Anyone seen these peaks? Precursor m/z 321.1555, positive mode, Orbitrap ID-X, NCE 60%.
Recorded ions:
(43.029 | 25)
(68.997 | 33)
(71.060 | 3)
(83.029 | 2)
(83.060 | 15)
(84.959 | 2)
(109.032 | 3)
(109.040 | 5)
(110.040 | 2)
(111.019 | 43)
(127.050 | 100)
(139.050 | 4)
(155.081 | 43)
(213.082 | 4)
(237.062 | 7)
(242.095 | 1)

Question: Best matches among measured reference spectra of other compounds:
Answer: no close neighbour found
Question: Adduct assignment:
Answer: [M+H]+
Question: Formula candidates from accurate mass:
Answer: C15H20N4O4 (-0.7 ppm), C9H21N8O3P (+2.5 ppm), C14H24O8 (+3.5 ppm), C16H16N8 (-4.9 ppm); 17 CHNOPSFCl formulas within 5 ppm
Question: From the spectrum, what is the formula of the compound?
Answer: C15H20N4O4
Question: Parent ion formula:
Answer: C15H21N4O4+
Question: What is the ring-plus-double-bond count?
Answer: 8
Question: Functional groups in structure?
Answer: ester, pyrazole, pyrimidine
Question: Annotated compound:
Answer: ethyl 1-(4,6-diethoxy-2-pyrimidinyl)-5-methyl-1H-pyrazole-4-carboxylate
Question: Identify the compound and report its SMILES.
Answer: CCOC(=O)c1cnn(-c2nc(OCC)cc(OCC)n2)c1C
